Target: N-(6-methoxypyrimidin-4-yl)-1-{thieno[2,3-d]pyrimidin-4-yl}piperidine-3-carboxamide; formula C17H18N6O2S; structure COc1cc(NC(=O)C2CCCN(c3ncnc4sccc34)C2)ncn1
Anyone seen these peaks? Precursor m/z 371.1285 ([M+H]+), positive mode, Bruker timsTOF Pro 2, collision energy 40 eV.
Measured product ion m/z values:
246.0699   100.0 (C12H12N3OS+), 153.0121   52.5, 94.0654   33.4 (C6H8N+), 228.0592   26.6 (C12H10N3S+), 218.0751   25.7 (C11H12N3S+), 126.0665   17.5 (C5H8N3O+), 192.0768   12.0 (C9H10N3O2+), 220.1081   9.2 (C11H14N3O2+), 67.0542   7.8 (C5H7+), 248.0674   7.6, 229.0557   7.3 (C11H9N4S+), 164.0283   6.9 (C7H6N3S+), 190.0439   6.4 (C9H8N3S+), 138.0666   5.4 (C6H8N3O+), 95.0495   3.3 (C6H7O+), 230.0544   2.7, 152.0282   2.7 (C6H6N3S+), 202.0973   2.5 (C11H12N3O+), 135.0013   2.1 (C6H3N2S+)
